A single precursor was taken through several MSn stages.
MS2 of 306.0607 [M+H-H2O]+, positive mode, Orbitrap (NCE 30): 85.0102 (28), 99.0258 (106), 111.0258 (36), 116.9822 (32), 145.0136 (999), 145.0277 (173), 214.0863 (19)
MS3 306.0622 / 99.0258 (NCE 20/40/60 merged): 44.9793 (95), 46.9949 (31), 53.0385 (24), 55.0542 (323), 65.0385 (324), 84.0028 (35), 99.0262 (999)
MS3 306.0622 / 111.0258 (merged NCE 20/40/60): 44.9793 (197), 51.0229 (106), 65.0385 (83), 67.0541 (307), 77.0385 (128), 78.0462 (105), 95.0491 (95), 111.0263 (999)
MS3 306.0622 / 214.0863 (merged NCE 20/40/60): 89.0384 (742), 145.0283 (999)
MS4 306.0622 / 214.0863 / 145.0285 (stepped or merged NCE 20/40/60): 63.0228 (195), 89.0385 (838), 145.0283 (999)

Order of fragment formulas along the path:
C15H16NO2S2+, minus C10H9NO2S gives C5H7S+
C15H16NO2S2+, minus C9H9NO2S gives C6H7S+
C15H16NO2S2+, minus C2H4S2 gives C13H12NO2+, minus C4H7N gives C9H5O2+
Formula: C15H17NO3S2. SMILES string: O=C(NCC1(O)CSCCSC1)c1cc2ccccc2o1.
